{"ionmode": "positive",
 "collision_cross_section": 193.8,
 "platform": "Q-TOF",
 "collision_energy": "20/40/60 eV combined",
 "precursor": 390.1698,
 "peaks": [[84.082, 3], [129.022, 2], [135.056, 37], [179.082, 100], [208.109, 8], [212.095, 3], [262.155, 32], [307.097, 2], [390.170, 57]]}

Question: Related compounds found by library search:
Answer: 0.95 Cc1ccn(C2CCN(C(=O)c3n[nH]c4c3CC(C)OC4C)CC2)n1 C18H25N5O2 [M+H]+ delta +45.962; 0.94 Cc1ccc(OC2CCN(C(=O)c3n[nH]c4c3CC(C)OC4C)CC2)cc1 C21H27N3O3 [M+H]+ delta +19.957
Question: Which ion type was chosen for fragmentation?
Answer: [M+H]+
Question: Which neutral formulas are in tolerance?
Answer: C19H24ClN5O2 (+1.7 ppm), C17H20F5N5 (-3.5 ppm), C10H25F2N9OS2 (+8.7 ppm); 96 CHNOPSFCl formulas within 10 ppm
Question: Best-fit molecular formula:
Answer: C19H24ClN5O2
Question: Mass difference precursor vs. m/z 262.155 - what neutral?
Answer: C5H5ClN2
Question: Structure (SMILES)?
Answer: CC1Cc2c(C(=O)N3CCC(Nc4ncccc4Cl)CC3)n[nH]c2C(C)O1
